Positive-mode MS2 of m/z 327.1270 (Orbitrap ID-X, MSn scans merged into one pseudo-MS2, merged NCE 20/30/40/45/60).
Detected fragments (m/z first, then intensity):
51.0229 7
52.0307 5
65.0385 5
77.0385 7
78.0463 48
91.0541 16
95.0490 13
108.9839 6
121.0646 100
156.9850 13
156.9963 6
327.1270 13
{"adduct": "[M+H]+", "formula": "C17H18N4OS", "smiles": "COc1ccc(CSc2ccc(-n3nc(C)cc3C)nn2)cc1"}
